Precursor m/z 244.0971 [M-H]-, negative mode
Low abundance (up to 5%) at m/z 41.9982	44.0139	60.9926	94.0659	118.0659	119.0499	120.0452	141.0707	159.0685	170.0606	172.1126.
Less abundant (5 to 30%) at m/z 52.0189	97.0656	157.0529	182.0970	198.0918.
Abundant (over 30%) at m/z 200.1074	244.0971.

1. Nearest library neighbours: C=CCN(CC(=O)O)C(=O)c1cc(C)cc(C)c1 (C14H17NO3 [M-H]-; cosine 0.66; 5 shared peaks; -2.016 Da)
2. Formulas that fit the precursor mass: C8H16N5O2P (+0.9 ppm), C14H15NO3 (-3.3 ppm), C6H17ClFN5O2 (-4.5 ppm); 7 CHNOPSFCl formulas within 5 ppm
3. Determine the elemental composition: C14H15NO3
4. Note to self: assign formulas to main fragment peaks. 200.1074 C13H14NO-, 198.0918 C13H12NO-, 157.0529 C10H7NO-
5. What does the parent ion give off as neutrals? CO2 (carbon dioxide) to 200.1074, CH2O2 (formic acid (or H2O + CO)) to 198.0918
6. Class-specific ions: 41.9982 = cyanate
7. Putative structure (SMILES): O=C(O)C1C2CCC(C2)N1C(=O)c1ccccc1
8. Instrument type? Orbitrap ID-X, MSn scans merged into one pseudo-MS2
9. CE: NCE 20/30/40/60 merged
